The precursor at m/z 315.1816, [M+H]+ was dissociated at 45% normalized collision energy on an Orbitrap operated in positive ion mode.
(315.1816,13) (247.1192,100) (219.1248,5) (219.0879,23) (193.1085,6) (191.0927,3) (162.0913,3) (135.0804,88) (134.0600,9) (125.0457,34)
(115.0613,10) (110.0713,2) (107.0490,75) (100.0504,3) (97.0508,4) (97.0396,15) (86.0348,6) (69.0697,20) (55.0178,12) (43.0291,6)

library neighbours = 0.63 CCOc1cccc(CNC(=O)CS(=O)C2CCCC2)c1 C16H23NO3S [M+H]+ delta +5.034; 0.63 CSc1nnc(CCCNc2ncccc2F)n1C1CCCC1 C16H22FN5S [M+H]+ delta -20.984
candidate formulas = C17H22N4O2 (+0.2 ppm), C12H22F4N4O (+4.3 ppm), C16H26O6 (+4.4 ppm); 14 CHNOPSFCl formulas within 5 ppm
formula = C17H22N4O2
fragments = 247.1192 C12H15N4O2+, 219.1248 C11H15N4O+, 219.0879 C10H11N4O2+, 193.1085 C9H13N4O+, 135.0804 C9H11O+, 125.0457 C4H5N4O+, 107.0490 C7H7O+, 69.0697 C5H9+
diagnostic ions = 107.0490 = hydroxybenzyl
name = 3-(cyclopentylamino)-6-(4-ethoxybenzyl)-1,2,4-triazin-5(4H)-one
smiles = [nH]1nc(Cc2ccc(OCC)cc2)c(=O)nc1NC1CCCC1
